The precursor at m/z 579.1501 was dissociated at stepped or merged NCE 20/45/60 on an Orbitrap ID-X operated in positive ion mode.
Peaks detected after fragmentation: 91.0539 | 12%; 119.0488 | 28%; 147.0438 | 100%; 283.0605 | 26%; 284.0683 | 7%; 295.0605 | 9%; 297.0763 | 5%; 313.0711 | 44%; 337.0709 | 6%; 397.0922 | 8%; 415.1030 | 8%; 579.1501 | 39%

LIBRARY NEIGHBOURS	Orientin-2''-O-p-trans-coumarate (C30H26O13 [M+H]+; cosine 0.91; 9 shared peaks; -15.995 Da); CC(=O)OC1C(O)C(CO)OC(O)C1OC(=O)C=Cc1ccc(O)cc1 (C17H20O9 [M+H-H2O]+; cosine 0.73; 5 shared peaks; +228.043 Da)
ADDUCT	[M+H]+
NEUTRAL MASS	578.1424
FORMULA	C30H26O12
DIAGNOSTIC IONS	147.0438 = coumaroyl acylium; 91.0539 = benzyl/tropylium
CLASS	Phenylpropanoids and polyketides > Flavonoids
SMILES	O=C(C=Cc1ccc(O)cc1)OC1C(c2c(O)cc(O)c3c(=O)cc(-c4ccc(O)cc4)oc23)OC(CO)C(O)C1O
NAME	Vitexin 2''-O-p-coumarate
MAIN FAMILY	Fabaceae
